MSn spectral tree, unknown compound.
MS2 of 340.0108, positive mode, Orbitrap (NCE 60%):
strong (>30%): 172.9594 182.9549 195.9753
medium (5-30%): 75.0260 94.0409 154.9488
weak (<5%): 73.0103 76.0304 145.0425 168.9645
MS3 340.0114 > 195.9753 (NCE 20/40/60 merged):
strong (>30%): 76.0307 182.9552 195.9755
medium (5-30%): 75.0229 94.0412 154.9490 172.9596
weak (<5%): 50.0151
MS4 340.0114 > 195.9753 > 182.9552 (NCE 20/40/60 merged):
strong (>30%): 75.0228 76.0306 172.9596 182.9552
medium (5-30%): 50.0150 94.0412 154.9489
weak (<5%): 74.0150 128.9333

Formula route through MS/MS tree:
C13H15BrN3OS+ -(C5H8N2OS)-> C8H7BrN+
{"adduct": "[M+H]+", "formula": "C13H14BrN3OS", "smiles": "CCC1SC(NN=C(C)c2ccc(Br)cc2)=NC1=O"}
